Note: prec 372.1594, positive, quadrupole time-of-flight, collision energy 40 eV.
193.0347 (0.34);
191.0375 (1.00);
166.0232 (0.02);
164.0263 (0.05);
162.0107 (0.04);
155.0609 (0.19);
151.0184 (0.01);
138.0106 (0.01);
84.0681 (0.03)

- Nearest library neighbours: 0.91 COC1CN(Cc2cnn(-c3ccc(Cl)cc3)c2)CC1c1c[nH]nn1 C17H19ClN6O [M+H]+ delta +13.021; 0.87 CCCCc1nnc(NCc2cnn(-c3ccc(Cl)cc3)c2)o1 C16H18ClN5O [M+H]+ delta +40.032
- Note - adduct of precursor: [M+H]+
- Empirical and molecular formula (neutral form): C19H22ClN5O
- Annotated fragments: 191.0375 C10H8ClN2+; 162.0107 C9H5ClN+; 155.0609 C10H7N2+
- Propose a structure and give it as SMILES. Cc1cc(CN2CCN(Cc3cnn(-c4ccc(Cl)cc4)c3)CC2)no1
